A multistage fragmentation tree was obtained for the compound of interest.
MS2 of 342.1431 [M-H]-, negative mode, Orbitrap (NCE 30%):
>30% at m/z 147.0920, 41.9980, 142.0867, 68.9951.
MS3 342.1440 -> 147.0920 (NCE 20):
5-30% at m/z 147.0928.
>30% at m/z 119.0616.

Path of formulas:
C16H19F3N3O2- -(C7H8F3NO2)-> C9H11N2-
Question: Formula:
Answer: C16H20F3N3O2
Question: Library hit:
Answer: N-(5-cyclobutylpyridin-2-yl)-4-hydroxy-4-(trifluoromethyl)piperidine-1-carboxamide
Question: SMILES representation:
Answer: O=C(Nc1ccc(C2CCC2)cn1)N1CCC(O)(C(F)(F)F)CC1
